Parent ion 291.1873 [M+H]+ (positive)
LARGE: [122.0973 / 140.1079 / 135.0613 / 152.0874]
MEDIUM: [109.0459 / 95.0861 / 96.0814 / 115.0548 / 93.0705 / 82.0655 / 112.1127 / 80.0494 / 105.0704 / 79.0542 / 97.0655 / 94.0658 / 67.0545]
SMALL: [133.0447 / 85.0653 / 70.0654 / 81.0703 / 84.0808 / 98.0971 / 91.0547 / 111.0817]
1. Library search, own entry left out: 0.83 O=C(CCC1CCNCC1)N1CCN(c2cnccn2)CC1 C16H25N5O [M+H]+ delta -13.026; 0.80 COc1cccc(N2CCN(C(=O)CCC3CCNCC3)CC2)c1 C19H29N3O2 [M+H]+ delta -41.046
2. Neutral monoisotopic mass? 290.1794
3. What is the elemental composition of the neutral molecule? C17H23FN2O
4. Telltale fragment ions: 109.0459 = fluorobenzyl
5. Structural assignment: O=C(CCC1CCNCC1)NC1CC1c1cccc(F)c1
6. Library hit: N-[2-(3-fluorophenyl)cyclopropyl]-3-(piperidin-4-yl)propanamide
7. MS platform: Bruker timsTOF Pro 2
8. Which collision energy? 40 eV
9. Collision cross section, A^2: 174.7
